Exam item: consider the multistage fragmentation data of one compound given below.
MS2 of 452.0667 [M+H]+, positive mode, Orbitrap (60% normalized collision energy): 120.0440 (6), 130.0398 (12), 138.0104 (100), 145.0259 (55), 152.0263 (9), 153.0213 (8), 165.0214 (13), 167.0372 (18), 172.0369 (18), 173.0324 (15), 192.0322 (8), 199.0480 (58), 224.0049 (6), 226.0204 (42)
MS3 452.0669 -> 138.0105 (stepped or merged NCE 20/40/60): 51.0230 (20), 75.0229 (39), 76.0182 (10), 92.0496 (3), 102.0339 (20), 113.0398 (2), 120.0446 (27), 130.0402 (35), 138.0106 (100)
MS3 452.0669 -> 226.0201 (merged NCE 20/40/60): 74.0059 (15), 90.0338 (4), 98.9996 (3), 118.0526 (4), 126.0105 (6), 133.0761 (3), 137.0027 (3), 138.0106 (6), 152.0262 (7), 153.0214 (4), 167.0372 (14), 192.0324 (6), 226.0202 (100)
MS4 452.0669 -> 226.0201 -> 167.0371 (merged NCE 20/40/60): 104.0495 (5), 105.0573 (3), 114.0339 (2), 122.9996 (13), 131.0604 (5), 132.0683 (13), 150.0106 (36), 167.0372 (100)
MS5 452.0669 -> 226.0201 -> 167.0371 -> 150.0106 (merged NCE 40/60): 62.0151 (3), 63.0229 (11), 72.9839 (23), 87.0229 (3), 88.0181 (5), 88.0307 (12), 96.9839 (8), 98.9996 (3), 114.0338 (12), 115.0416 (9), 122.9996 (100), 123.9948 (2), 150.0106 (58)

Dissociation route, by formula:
C18H14ClF3N7S+ -(C9H5F3N4)-> C9H9ClN3S+ -(CHNS)-> C8H8ClN2+ -(H3N)-> C8H5ClN+
1. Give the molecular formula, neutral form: C18H13ClF3N7S
2. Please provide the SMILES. c1cccc(-c2nnc(SCc3nnnn3-c3ccc(C(F)(F)F)cc3)n2C)c1Cl
